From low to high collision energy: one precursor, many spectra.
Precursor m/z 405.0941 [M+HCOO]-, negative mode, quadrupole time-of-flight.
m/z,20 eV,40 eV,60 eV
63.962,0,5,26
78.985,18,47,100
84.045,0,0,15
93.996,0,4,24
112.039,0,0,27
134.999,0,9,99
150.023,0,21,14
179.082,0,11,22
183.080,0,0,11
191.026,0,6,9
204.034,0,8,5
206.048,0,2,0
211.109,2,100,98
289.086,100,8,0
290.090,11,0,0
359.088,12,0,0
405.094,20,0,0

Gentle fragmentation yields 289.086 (C11H17N2O5S-) as the main ion, while stronger fragmentation makes 78.985 (CH3O2S-) the main ion.
Fragments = 359.088 C12H18F3N2O5S-; 289.086 C11H17N2O5S-; 211.109 C10H15N2O3-; 150.023 C4H8NO3S-; 112.039 C5H6NO2-; 93.996 CH4NO2S-; 84.045 C4H6NO-; 78.985 CH3O2S-
Formula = C12H19F3N2O5S
Smiles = COC1CC(C(=O)N2CCC(O)(C(F)(F)F)C2)N(S(C)(=O)=O)C1
